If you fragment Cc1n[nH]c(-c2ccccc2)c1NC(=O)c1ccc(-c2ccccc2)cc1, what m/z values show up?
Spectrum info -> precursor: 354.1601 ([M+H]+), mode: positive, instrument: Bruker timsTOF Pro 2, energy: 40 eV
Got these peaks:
- over 30%: 153.0705 [C12H9+] 181.0651 [C13H9O+]
- 5 to 30%: 152.0624 [C12H8+]
- up to 5%: 157.0762 [C10H9N2+] 200.0829 [C11H10N3O+] 336.1502 [C23H18N3+]
CCS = 199.5
